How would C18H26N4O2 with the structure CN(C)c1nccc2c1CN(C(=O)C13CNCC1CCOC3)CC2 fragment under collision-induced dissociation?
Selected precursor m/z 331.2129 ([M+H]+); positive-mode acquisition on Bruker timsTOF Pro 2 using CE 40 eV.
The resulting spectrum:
163.1234 1.00
161.1075 0.64
149.1079 0.42
178.1346 0.39
126.0916 0.35
97.0650 0.18
82.0653 0.14
154.0867 0.09
CCS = 200.7
